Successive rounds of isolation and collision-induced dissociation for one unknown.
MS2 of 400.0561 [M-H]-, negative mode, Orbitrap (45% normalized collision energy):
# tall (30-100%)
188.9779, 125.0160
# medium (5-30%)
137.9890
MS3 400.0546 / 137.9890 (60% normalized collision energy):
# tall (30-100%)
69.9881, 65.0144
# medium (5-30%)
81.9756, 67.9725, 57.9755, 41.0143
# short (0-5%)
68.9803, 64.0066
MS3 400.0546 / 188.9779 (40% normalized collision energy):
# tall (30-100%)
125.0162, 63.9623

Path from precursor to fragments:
C16H19ClN3O3S2-, minus C9H13N3OS gives C7H6ClO2S-
Assigned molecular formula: C16H20ClN3O3S2. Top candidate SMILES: CCN(CC)C(=O)Cc1csc(NS(=O)(=O)c2cccc(Cl)c2C)n1.
